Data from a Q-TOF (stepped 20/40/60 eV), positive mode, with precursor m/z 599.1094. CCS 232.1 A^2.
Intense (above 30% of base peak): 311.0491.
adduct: [2M+Na]+
neutral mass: 288.0602
formula: C11H16N2O3S2
